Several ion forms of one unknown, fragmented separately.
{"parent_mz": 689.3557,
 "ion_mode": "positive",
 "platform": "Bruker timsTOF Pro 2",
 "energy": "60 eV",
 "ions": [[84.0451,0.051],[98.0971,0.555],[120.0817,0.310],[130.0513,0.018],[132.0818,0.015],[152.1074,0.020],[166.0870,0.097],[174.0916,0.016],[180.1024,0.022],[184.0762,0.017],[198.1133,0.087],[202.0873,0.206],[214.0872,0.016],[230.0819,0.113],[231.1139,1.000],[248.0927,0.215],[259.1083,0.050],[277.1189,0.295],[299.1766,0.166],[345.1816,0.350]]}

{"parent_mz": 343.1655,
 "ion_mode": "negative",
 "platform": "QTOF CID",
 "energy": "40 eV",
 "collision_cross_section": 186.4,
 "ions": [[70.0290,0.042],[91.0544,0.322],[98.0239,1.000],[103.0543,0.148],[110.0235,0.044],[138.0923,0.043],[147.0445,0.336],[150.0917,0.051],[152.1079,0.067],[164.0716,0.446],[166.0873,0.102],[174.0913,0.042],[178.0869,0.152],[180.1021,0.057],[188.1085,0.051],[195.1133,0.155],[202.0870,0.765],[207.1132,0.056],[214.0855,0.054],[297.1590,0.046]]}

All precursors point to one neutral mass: 344.1742 from 689.3557 as [2M+H]+; 344.1728 from 343.1655 as [M-H]-.
Formula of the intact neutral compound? C19H24N2O4. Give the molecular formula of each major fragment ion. from the [M-H]- precursor, 202.0870 C12H12NO2-, 164.0716 C9H10NO2-, 147.0445 C9H7O2-, 98.0239 C4H4NO2-, 91.0544 C7H7-. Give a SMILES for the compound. C1C(=O)N(C2CCCC2)CC1C(=O)NC(Cc1ccccc1)C(=O)O.
